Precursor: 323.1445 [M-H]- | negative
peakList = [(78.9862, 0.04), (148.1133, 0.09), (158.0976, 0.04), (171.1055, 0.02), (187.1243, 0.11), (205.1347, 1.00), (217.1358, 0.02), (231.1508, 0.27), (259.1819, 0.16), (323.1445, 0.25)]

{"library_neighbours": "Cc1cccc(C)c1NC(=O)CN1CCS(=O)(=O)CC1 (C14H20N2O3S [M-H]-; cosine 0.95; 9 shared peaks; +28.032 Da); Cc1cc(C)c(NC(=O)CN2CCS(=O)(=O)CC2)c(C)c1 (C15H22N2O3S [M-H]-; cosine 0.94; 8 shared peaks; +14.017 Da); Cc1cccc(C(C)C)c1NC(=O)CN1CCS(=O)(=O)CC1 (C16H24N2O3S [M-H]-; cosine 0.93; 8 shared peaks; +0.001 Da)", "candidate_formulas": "C16H24N2O3S (+3.1 ppm), C14H26F2N2S2 (+3.8 ppm), C17H17FN6 (+5.9 ppm); 39 CHNOPSFCl formulas within 10 ppm", "formula": "C16H24N2O3S", "rdbe": "6", "smiles": "CCc1cccc(CC)c1NC(=O)CN1CCS(=O)(=O)CC1", "instrument": "Bruker timsTOF Pro 2", "collision_energy": "20/40/60 eV combined", "ccs": "177.2"}
